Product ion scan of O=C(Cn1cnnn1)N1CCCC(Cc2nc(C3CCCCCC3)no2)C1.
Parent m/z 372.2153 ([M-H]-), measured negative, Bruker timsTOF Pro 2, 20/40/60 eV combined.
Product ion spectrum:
# | m/z | Relative | Ion
:-: | :-: | :-: | :-:
1 | 344.2099 | 100 | 
2 | 262.1932 | 40 | C15H24N3O-
3 | 372.2169 | 36 | C18H26N7O2-
4 | 317.1993 | 33 | 
5 | 178.1109 | 9 | C8H12N5-
6 | 98.0359 | 5 | 
7 | 179.1184 | 4 | C10H15N2O-
8 | 121.0400 | 4 | C6H5N2O-
9 | 111.0930 | 4 | C6H11N2-
10 | 109.0769 | 3 | C6H9N2-
11 | 165.0908 | 3 | 
12 | 164.0827 | 3 | C8H10N3O-
13 | 290.1873 | 2 | C16H24N3O2-
